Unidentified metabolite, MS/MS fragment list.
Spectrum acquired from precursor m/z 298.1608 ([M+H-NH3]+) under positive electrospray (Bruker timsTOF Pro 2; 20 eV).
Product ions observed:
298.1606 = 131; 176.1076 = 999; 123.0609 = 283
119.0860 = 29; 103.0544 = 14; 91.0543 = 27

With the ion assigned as [M+H-NH3]+, the free molecule has mass 298.1608 + 16.0193 = 314.1801.
Accurate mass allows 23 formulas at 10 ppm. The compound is C19H23FN2O (+2.0 ppm, 9 rings plus double bonds).
Product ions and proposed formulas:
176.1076 C11H14NO+, loss of C8H7F
123.0609 C8H8F+, loss of C11H13NO
Fragment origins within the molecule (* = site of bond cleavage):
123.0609 *C(C)c1ccc(F)cc1
Structure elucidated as CC(c1ccc(F)cc1)N(C)C(=O)CCC(N)c1ccccc1; its formula is C19H23FN2O.
